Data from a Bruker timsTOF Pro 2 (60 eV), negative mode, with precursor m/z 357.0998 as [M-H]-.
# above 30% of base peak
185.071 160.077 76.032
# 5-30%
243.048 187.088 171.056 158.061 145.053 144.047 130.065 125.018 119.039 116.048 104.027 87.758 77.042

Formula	C19H19ClN2O3
Precursor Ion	C19H18ClN2O3-
Fragments	187.088 C11H11N2O-, 185.071 C11H9N2O-, 171.056 C10H7N2O-, 160.077 C10H10NO-, 158.061 C10H8NO-, 144.047 C9H6NO-, 125.018 C7H6Cl-, 76.032 C6H4-
Name	4-{4-[(2-chlorophenyl)methyl]piperazine-1-carbonyl}benzoic acid
Smiles	O=C(O)c1ccc(C(=O)N2CCN(Cc3ccccc3Cl)CC2)cc1
